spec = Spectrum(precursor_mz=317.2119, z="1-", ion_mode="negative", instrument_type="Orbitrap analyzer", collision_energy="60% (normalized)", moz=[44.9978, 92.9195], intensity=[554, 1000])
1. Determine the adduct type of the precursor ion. [M-H]-
2. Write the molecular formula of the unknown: C20H30O3
3. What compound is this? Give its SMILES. CC12CCC3C(CCC4C(C)(C(=O)O)CCCC34C)(CC1=O)C2
4. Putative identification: Isosteviol
5. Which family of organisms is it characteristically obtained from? Rhizophoraceae
